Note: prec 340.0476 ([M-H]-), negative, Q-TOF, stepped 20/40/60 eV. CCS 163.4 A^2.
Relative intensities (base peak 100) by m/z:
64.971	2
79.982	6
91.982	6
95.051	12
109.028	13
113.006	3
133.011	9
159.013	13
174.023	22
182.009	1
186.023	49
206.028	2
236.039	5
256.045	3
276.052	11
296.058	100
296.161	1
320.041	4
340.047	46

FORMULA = C12H14F3NO5S
SMILES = Cc1cc(S(=O)(=O)N2CC(C(=O)O)C(C(F)(F)F)C2)c(C)o1
